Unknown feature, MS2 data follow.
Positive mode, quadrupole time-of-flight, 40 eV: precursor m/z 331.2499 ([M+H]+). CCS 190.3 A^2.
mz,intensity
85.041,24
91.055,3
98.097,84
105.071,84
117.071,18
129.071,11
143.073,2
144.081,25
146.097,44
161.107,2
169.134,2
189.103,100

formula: C19H30N4O
smiles: CN(C)CC1CCN(C(=O)NCC2Cc3ccccc3CN2)CC1
